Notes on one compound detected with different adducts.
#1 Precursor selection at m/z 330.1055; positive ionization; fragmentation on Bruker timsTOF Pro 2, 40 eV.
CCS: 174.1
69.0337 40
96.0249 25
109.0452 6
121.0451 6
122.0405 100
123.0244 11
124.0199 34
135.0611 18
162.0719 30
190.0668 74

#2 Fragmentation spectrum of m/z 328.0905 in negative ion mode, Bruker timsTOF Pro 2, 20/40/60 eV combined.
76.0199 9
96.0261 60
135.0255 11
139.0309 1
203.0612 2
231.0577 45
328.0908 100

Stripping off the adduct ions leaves 329.0982 from 330.1055 as [M+H]+; 329.0978 from 328.0905 as [M-H]-.
Question: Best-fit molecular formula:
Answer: C17H13F2N3O2
Question: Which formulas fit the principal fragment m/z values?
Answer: from the [M-H]- precursor, 231.0577 C12H8FN2O2-
Question: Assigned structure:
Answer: O=C(NCCc1coc(-c2ccc(F)cc2)n1)c1cncc(F)c1
Question: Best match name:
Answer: 5-fluoro-N-{2-[2-(4-fluorophenyl)-1,3-oxazol-4-yl]ethyl}pyridine-3-carboxamide
